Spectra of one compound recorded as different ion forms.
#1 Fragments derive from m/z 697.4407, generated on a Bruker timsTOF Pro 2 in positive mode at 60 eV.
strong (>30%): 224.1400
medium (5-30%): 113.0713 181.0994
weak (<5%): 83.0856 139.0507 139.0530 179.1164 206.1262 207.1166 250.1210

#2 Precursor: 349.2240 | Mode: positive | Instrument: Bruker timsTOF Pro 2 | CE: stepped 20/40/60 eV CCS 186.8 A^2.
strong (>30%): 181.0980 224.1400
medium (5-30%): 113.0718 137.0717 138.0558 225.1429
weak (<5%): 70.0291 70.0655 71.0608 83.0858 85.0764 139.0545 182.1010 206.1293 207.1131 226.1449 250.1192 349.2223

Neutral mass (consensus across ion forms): 348.2167 from 697.4407 as [2M+H]+, 348.2167 from 349.2240 as [M+H]+
{"formula": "C18H28N4O3", "fragments": "from the [M+H]+ precursor, 224.1400 C11H18N3O2+; 181.0980 C9H13N2O2+; 138.0558 C7H8NO2+; 137.0717 C7H9N2O+; 113.0718 C5H9N2O+", "smiles": "CC(C)c1cc(C(=O)N2CCN(C(=O)NC3CCCCC3)CC2)no1"}
